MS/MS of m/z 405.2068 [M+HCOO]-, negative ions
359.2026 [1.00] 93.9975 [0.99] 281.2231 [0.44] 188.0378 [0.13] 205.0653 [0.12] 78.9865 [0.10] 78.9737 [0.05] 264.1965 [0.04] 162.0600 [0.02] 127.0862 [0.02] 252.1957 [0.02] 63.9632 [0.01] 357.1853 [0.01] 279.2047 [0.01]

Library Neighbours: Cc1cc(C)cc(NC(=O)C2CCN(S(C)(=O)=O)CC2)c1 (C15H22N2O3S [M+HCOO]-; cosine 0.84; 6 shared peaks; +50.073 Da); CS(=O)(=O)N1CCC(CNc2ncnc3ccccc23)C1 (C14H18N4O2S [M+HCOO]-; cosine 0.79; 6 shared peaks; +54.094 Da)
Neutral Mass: 360.2083
Candidate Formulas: C15H26F2N6O2 (+0.2 ppm), C17H29F5O2 (-0.5 ppm), C17H32N2O4S (+0.9 ppm), C20H31F3S (-3.5 ppm); 38 CHNOPSFCl formulas within 10 ppm
Formula: C17H32N2O4S
Smiles: CC1CC(C)(C)CC(CO)(NC(=O)C2CCN(S(C)(=O)=O)CC2)C1
Instrument: Bruker timsTOF Pro 2
Collision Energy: 40 eV
Ccs: 195.8
